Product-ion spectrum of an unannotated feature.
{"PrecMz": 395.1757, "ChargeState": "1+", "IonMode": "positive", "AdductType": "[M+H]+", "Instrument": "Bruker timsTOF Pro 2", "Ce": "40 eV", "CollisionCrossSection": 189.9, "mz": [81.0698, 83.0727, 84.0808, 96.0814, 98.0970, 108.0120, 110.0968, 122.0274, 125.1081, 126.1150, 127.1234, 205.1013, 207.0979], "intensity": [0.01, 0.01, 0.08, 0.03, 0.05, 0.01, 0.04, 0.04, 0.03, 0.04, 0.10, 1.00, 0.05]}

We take [M+H]+, so the intact neutral weighs 395.1757 - 1.0073 = 394.1684 Da.
Accurate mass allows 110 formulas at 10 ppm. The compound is C18H26N4O4S (+2.4 ppm, 8 rings plus double bonds).
The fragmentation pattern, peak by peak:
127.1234 C7H15N2+, loss of C11H12N2O4S
126.1150 C7H14N2+, loss of C11H13N2O4S
122.0274 C3H8NO2S+, loss of C15H19N3O2
110.0968 C7H12N+, loss of C11H15N3O4S
98.0970 C6H12N+, loss of C12H15N3O4S
84.0808 C5H10N+, loss of C13H17N3O4S; tetrahydropyridinium (piperidine type)
The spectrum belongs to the C18H26N4O4S compound n1oc(CN2CCCCC2CNS(C)(=O)=O)nc1-c1ccccc1OCC.
